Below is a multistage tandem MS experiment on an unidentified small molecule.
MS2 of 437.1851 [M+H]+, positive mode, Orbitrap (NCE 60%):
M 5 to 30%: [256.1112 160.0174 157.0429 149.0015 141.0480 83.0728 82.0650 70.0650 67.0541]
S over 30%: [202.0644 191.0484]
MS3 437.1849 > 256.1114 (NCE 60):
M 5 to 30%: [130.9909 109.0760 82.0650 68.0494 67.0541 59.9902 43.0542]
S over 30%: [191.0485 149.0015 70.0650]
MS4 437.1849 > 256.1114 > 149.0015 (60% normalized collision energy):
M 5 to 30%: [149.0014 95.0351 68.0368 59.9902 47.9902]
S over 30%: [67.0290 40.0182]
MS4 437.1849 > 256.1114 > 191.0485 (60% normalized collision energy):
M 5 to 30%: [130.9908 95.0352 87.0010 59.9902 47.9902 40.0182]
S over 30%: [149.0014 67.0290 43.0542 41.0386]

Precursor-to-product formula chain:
C20H29N4O5S+ -(C9H11NO3)-> C11H18N3O2S+
1. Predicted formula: C20H28N4O5S
2. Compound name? N-(3,5-DIMETHOXYPHENYL)-1-{[1-(PROPAN-2-YL)-1H-IMIDAZOL-4-YL]SULFONYL}PIPERIDINE-4-CARBOXAMIDE
3. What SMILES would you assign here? c1c(S(=O)(=O)N2CCC(C(=O)Nc3cc(OC)cc(OC)c3)CC2)ncn1C(C)C
